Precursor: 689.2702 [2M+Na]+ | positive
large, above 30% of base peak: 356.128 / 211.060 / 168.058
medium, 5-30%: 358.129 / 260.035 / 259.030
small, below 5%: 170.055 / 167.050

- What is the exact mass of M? 333.1399
- Predicted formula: C18H23NO3S
- Major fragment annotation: 260.035 C11H11NNaO3S+, 168.058 C7H13NaOS+, 167.050 C7H12NaOS+
- Structural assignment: c1(-c2ccc(OC)cc2)nc(CS(=O)CC2CCCCC2)co1
- Instrument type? Bruker timsTOF Pro 2
- Which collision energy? 60 eV
- CCS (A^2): 261.9
